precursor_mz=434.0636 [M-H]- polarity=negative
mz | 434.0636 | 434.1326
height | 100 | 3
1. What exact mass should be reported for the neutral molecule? 435.0706
2. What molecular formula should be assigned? C18H19BrFN5O2
3. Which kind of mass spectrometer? Orbitrap ID-X
4. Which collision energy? NCE 20%
